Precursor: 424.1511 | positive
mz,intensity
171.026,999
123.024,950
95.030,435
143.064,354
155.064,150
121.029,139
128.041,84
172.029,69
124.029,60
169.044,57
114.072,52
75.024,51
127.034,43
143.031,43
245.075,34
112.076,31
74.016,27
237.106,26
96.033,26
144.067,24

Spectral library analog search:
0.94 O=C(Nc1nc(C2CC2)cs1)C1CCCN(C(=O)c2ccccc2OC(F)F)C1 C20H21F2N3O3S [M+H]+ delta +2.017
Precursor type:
[M+H]+
Candidate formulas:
C20H23F2N3O3S (+2.4 ppm), C14H26Cl2F3N5O2 (+5.3 ppm), C18H23FN5O4P (-7.9 ppm), C12H24F3N5O6S (+9.2 ppm); 183 CHNOPSFCl formulas within 10 ppm
So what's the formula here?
C20H23F2N3O3S
Assigned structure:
CC(C)c1csc(NC(=O)C2CCCN(C(=O)c3ccccc3OC(F)F)C2)n1
Which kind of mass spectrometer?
Bruker timsTOF Pro 2
CE:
60 eV
CCS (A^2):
188.1
